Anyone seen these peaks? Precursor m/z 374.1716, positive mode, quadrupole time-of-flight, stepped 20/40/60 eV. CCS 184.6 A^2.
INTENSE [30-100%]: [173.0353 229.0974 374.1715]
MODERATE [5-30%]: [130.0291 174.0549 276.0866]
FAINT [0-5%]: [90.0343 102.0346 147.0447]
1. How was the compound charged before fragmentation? [M+H]+
2. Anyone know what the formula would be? C19H23N3O5
3. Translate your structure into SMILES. CC(C)(C)c1noc(-c2ccccc2C(=O)N2CCOC(CC(=O)O)C2)n1
